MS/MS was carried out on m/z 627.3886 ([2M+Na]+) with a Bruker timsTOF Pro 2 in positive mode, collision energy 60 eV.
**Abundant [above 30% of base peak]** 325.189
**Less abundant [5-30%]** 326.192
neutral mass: 302.1994
formula: C18H26N2O2
